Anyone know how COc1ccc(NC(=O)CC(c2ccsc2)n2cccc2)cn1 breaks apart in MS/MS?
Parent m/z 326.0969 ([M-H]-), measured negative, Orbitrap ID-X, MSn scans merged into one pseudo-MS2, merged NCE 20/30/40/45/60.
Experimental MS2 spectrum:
66.0347 999 C4H4N-
108.0329 421 C5H4N2O-
135.0199 304 C6H3N2O2-
176.0536 292 C10H10NS-
244.0311 202 C12H8N2O2S-
259.0546 319 C13H11N2O2S-
311.0732 120 C16H13N3O2S-
326.0976 636 C17H16N3O2S-
